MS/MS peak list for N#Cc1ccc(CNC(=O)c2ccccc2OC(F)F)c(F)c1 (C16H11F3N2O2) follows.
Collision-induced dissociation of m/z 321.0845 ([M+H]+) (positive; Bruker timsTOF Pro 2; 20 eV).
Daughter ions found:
301.0780 100 C16H11F2N2O2+
121.0289 62 C7H5O2+
134.0405 37 C8H5FN+
Collision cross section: 172.0
